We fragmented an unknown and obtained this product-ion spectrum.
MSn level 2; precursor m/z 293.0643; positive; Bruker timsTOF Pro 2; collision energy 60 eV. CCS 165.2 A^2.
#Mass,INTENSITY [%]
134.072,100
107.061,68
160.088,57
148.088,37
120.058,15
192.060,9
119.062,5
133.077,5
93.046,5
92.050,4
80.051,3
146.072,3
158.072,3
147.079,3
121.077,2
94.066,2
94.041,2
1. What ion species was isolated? [M+H]+
2. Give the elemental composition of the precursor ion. C11H13N6S2+
3. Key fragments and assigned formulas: 192.060 C9H10N3S+; 160.088 C9H10N3+; 148.088 C8H10N3+; 134.072 C7H8N3+
4. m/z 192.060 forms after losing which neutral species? C2H3N3S
5. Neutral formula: C11H12N6S2
6. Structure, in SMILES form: Cc1cc(C)n2cc(CSc3nnc(N)s3)nc2n1
